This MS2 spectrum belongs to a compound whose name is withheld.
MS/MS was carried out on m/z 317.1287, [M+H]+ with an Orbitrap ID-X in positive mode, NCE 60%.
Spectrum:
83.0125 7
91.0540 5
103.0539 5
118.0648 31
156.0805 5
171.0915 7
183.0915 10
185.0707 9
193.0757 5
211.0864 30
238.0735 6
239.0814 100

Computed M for [M+H]+: 317.1287 - 1.0073 = 316.1214
Candidates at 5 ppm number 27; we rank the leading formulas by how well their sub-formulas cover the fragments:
C20H16N2O2 +0.8 ppm, 100%
C10H14F2N8O2 +2.0 ppm, 100%
C17H17FN2O3 -2.8 ppm, 100%
C11H18FN6O2P +0.4 ppm, 96%
C12H18ClFN6O -0.1 ppm, 83%
Rather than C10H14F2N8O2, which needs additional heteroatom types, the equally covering C20H16N2O2 is selected (+0.8 ppm, RDBE 14).
So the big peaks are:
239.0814 C14H11N2O2+, loss of benzene (C6H6)
238.0735 C14H10N2O2+, loss of C6H7
211.0864 C13H11N2O+, loss of C7H6O
185.0707 C11H9N2O+, loss of C9H8O
183.0915 C12H11N2+, loss of C8H6O2
With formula C20H16N2O2, the structure that explains the spectrum is Cc1c(C#N)c(O)c(Cc2ccccc2)c(=O)n1-c1ccccc1.
